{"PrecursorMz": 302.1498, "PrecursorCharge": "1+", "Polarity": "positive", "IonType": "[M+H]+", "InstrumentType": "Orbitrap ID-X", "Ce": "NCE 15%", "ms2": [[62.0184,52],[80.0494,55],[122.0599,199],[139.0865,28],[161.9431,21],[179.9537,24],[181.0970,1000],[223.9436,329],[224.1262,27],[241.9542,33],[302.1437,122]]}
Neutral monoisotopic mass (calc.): 301.1426. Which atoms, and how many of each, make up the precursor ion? C16H20N3O3+. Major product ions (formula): 181.0970 C9H13N2O2+, 122.0599 C7H8NO+, 80.0494 C5H6N+. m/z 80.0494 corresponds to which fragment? C5H6N+. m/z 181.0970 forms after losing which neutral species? C7H7NO. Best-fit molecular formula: C16H19N3O3. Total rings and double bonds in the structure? 9. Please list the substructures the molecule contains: amide, methoxy, benzene ring. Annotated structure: COc1ccc(NC(C)=O)cc1NC(=O)CCn1cccc1. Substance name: N-[5-(acetylamino)-2-methoxyphenyl]-3-(1H-pyrrol-1-yl)propanamide.
